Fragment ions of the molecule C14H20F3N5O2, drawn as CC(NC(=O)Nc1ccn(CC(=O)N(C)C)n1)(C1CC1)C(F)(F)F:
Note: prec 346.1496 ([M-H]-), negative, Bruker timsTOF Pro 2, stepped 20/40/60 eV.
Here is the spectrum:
81.0337	0.608
94.0308	0.261
94.0411	0.357
122.0361	0.171
139.0883	0.206
167.0942	1.000
346.1450	0.055
